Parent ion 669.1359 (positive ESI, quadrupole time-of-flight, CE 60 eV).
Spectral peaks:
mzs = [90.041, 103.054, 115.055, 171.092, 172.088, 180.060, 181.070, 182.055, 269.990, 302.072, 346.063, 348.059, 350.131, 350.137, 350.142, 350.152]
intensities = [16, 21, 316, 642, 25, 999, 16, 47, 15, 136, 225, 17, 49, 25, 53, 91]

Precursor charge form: [2M+Na]+
Neutral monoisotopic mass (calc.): 323.0728
Formula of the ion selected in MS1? C34H26N6NaO4S2+
Chemical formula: C17H13N3O2S
Library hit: 3-phenylprop-2-yn-1-yl 2-(1-methyl-1H-pyrazol-4-yl)-1,3-thiazole-4-carboxylate
Putative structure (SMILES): Cn1cc(-c2nc(C(=O)OCC#Cc3ccccc3)cs2)cn1
